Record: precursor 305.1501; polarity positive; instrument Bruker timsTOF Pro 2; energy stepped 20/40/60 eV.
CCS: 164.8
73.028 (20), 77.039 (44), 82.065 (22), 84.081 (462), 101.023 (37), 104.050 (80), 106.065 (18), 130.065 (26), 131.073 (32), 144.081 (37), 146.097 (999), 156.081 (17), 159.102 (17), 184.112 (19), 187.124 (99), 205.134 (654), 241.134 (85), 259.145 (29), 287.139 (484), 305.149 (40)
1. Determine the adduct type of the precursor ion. [M+H]+
2. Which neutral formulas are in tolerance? C16H20N2O4 (+1.7 ppm), C10H22F2N2O6 (-5.8 ppm), C9H17FN8O3 (+6.8 ppm); 29 CHNOPSFCl formulas within 10 ppm
3. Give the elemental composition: C16H20N2O4
4. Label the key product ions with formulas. 287.139 C16H19N2O3+, 241.134 C15H17N2O+, 205.134 C12H17N2O+, 187.124 C12H15N2+, 146.097 C10H12N+, 104.050 C7H6N+, 84.081 C5H10N+, 77.039 C6H5+
5. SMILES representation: CN(C(=O)CCC(=O)O)C1CCCN(c2ccccc2)C1=O
